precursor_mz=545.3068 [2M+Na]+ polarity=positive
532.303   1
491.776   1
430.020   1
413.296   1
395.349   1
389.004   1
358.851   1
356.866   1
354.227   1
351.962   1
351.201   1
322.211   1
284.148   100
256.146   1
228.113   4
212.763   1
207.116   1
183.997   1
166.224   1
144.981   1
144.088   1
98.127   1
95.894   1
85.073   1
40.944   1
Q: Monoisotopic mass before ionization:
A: 261.1590
Q: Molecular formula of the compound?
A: C13H19N5O
Q: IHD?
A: 7
Q: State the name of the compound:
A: 3-(methoxymethyl)-3-methyl-1-{2-methyl-[1,2,4]triazolo[1,5-b]pyridazin-6-yl}pyrrolidine
Q: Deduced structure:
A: COCC1(C)CCN(c2ccc3nc(C)nn3n2)C1
Q: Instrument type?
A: Bruker timsTOF Pro 2
Q: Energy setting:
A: 40 eV
Q: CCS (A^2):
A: 222.5
